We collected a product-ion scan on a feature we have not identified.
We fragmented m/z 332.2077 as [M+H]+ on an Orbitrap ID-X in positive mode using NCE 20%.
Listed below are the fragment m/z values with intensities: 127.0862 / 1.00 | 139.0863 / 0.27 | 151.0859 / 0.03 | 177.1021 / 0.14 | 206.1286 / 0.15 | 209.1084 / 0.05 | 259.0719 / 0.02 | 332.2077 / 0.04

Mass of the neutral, [M+H]+ basis: 332.2077 - 1.0073 = 331.2004 Da
The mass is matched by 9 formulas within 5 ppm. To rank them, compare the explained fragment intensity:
C17H25N5O2 -1.2 ppm, 96%
C14H26FN5O3 -4.7 ppm, 78%
C12H26ClN9 +1.4 ppm, 17%
C14H29ClF3N3 +0.6 ppm, 8%
C9H27ClFN9O -2.1 ppm, 3%
We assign C17H25N5O2, which fits the MS/MS peaks best (-1.2 ppm; RDBE = 8).
The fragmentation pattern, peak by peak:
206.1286 C11H16N3O+, loss of C6H10N2O
177.1021 C10H13N2O+, loss of C7H13N3O
151.0859 C8H11N2O+, loss of C9H15N3O
139.0863 C7H11N2O+, loss of C10H15N3O
127.0862 C6H11N2O+, loss of C11H15N3O
Assign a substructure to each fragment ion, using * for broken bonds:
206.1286 *CNC(=O)c1cnn(C2CCCC2)c1C
177.1021 *C(=O)c1cnn(C2CCCC2)c1C
139.0863 *Cc1cnn(CCOC)c1
127.0862 *c1cnn(CCOC)c1
Matched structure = 1-cyclopentyl-N-{[1-(2-methoxyethyl)-1H-pyrazol-4-yl]methyl}-5-methyl-1H-pyrazole-4-carboxamide, C17H25N5O2, COCCn1cc(CNC(=O)c2cnn(C3CCCC3)c2C)cn1
